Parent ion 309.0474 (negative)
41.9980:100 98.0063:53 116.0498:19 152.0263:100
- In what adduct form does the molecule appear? [M-H]-
- Monoisotopic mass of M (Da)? 310.0543
- Possible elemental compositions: C14H12ClF5 (-0.3 ppm), C12H9ClF2N6 (+0.5 ppm), C14H15ClN2O2S (+1.3 ppm), C10H16FN2O4PS (-1.8 ppm), C17H8F2N2O2 (-2.3 ppm); 42 CHNOPSFCl formulas within 5 ppm
- Based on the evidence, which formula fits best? C14H15ClN2O2S
- Formula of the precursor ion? C14H14ClN2O2S-
- Determine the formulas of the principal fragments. 41.9980 CNO-
- Diagnostic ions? 41.9980 = cyanate
- Structure, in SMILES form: COC(CNC(=O)Nc1cccs1)c1ccccc1Cl
- Which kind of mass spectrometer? Orbitrap ID-X
- Which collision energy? NCE 60
